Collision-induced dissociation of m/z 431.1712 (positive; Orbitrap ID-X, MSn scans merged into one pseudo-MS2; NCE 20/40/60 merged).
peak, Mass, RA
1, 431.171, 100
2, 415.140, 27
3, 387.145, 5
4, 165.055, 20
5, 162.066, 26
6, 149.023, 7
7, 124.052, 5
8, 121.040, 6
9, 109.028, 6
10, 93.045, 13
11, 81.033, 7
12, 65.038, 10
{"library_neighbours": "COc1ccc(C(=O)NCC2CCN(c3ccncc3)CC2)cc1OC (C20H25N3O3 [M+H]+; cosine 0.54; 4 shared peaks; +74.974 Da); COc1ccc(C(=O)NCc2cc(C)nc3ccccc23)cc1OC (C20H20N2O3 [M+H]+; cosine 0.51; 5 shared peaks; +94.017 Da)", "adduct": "[M+H]+", "formula": "C24H22N4O4", "rdbe": "16", "smiles": "COc1ccc(C(=O)Nc2ccc(-n3c(C)nc4ncccc4c3=O)cc2C)cc1OC"}
